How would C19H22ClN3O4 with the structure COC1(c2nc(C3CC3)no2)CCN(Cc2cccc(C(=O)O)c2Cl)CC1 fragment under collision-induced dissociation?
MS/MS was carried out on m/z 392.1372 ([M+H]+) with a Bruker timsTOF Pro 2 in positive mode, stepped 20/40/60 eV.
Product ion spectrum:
- +++ (above 30% of base peak): 169.006 [C8H6ClO2+] / 360.112 [C18H19ClN3O3+] / 392.138 [C19H23ClN3O4+]
- ++ (5-30%): 105.034 [C7H5O+] / 133.029 [C8H5O2+] / 163.087 [C9H11N2O+] / 198.033 [C9H9ClNO2+] / 282.090 [C14H17ClNO3+]
- + (below 5%): 77.039 [C6H5+]
